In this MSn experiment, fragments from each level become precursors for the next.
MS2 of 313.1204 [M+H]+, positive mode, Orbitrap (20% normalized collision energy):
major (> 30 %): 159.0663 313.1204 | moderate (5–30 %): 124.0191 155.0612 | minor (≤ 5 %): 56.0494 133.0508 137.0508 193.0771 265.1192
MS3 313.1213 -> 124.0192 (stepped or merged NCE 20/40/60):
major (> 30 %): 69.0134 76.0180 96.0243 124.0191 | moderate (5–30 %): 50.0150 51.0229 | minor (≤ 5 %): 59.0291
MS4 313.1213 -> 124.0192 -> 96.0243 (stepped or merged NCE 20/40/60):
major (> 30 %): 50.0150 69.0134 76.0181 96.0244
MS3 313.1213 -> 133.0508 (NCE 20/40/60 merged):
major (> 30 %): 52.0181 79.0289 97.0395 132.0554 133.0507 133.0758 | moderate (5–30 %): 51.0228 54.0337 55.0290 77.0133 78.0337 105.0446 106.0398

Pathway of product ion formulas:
C15H14FN6O+ -(C9H11N5)-> C6H3FNO+ -(CO)-> C5H3FN+
C15H14FN6O+ -(C9H9FN2O)-> C6H5N4+
Formula: C15H13FN6O
Name: N-[1-(3-Cyanopyrazin-2-yl)azetidin-3-yl]-3-fluoro-N-methylpyridine-4-carboxamide
Smiles: CN(C(=O)c1ccncc1F)C1CN(c2nccnc2C#N)C1
